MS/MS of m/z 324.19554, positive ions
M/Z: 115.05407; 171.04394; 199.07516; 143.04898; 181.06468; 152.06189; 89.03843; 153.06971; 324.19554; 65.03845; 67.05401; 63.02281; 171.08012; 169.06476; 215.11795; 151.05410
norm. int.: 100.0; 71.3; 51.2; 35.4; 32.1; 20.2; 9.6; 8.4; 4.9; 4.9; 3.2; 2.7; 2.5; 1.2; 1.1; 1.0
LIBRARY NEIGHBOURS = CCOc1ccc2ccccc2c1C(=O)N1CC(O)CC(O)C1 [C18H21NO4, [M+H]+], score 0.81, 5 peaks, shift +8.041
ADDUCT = [M+H]+
FORMULA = C21H25NO2
FRAGMENTS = 199.07516 C13H11O2+; 181.06468 C13H9O+; 171.04394 C11H7O2+; 143.04898 C10H7O+; 115.05407 C9H7+
NAME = N-[2-(1-cyclohexen-1-yl)ethyl]-2-ethoxy-1-naphthamide
SMILES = C1(CCNC(=O)c2c(OCC)ccc3ccccc23)=CCCCC1
INSTRUMENT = Orbitrap ID-X, MSn scans merged into one pseudo-MS2
COLLISION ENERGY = merged NCE 20/30/40/60
